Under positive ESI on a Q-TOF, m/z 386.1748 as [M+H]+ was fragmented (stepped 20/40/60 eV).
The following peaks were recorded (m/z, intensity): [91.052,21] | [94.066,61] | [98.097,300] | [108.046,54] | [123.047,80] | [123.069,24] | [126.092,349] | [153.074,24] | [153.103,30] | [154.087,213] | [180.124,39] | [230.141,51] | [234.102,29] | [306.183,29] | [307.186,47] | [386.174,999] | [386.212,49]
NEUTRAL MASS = 385.1671
PRECURSOR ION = C17H28N3O5S+
FORMULA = C17H27N3O5S
RDBE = 6
SMILES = CN(C)C(=O)C1CCS(=O)(=O)C12CN(C(=O)CN1CCCCCC1=O)C2
